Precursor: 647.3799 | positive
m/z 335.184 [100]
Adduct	[2M+Na]+
Formula	C18H24N4O
Instrument	Bruker timsTOF Pro 2
Collision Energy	60 eV
Ccs	263.3
